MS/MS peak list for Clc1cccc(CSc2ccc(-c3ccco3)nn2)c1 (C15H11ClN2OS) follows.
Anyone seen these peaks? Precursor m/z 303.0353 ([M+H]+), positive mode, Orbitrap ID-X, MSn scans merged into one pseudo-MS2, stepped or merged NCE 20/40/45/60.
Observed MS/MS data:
  63.0228=10
  89.0385=21 "C7H5+"
  98.9995=12
  123.0136=11
  125.0151=69 "C7H6Cl+"
  151.0085=41
  178.0194=79 "C8H6N2OS+"
  303.0356=100 "C15H12ClN2OS+"
